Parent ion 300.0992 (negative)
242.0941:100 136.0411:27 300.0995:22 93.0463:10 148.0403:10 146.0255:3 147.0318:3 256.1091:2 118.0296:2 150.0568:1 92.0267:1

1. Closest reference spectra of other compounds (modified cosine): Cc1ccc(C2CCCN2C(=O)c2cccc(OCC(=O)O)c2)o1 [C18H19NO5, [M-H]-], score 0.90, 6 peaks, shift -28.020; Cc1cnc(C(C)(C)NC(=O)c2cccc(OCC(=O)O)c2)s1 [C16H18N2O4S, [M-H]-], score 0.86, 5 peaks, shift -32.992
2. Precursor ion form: [M-H]-
3. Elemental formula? C15H15N3O4
4. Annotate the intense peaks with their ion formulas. 242.0941 C13H12N3O2-, 148.0403 C8H6NO2-, 136.0411 C7H6NO2-, 93.0463 C5H5N2-
5. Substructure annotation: carboxylic acid, amide, benzene ring, pyrazole
6. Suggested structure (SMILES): N1(C(=O)c2cccc(OCC(=O)O)c2)CCc2[nH]ncc2C1
7. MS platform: Bruker timsTOF Pro 2
8. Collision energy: 20/40/60 eV combined
9. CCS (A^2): 165.1
